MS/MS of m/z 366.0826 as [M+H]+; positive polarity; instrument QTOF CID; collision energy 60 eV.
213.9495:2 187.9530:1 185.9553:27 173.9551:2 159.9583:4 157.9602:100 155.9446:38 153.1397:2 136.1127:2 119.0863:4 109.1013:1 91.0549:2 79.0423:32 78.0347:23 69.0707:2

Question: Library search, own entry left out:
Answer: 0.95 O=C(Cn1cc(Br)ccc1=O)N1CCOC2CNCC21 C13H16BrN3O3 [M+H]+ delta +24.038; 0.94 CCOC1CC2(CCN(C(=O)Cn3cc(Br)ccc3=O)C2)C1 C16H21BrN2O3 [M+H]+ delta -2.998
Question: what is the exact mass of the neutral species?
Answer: 365.0739
Question: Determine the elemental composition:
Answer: C16H20BrN3O2
Question: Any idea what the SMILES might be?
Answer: CC1CC(C)CC(c2noc(Cn3cc(Br)ccc3=O)n2)C1
Question: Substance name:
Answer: 5-bromo-1-{[3-(3,5-dimethylcyclohexyl)-1,2,4-oxadiazol-5-yl]methyl}-1,2-dihydropyridin-2-one
